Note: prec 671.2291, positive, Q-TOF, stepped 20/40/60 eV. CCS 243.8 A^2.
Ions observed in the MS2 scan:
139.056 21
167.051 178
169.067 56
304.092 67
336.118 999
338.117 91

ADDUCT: [2M+H]+
FORMULA: C16H18FN3O2S
PRECURSOR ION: C32H37F2N6O4S2+
SMILES: COC(=O)c1ccc(CSc2nnc3n2CCCCC3)cc1F
